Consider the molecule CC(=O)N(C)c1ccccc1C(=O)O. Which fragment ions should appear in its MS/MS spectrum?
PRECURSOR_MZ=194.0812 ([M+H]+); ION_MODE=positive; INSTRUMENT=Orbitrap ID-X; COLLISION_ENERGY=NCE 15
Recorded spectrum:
{134.060, 100} (C8H8NO+) | {152.070, 33} (C8H10NO2+) | {176.070, 11} (C10H10NO2+) | {194.081, 3} (C10H12NO3+)
